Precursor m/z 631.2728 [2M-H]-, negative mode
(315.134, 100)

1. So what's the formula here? C15H19F3N2O2
2. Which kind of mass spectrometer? Bruker timsTOF Pro 2
3. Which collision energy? stepped 20/40/60 eV
4. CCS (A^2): 250.9
